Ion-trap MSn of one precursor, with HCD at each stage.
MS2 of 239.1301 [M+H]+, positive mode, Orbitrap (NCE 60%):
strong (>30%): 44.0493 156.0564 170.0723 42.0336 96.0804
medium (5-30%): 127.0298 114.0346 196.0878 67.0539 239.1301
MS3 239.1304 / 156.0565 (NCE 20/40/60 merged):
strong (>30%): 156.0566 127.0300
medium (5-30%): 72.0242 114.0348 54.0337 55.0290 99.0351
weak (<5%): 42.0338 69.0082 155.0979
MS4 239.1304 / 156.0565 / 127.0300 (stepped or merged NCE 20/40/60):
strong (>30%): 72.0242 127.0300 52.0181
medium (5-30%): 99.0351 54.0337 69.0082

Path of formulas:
C11H16FN4O+, minus C5H9N gives C6H7FN3O+, minus CH3N gives C5H4FN2O+
formula: C11H15FN4O
smiles: O=c1[nH]c(N2CC3CNCC3C2)nc(C)c1F
